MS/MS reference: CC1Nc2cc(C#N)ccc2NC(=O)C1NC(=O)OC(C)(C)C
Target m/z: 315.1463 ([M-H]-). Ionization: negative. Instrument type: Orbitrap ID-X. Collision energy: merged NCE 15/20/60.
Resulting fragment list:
Dominant, > 30 % at m/z 198.066 [C11H8N3O-] 241.071 [C12H9N4O2-].
Intermediate, 5–30 % at m/z 41.998 [CNO-] 142.040 [C8H4N3-] 155.048 [C9H5N3-] 156.056 [C9H6N3-] 157.027 [C8H3N3O-] 183.043 [C10H5N3O-].
Minor, ≤ 5 % at m/z 81.993 [C3NO2-] 158.035 [C8H4N3O-] 158.071 [C9H8N3-] 170.071 [C10H8N3-] 315.144 [C16H19N4O3-].
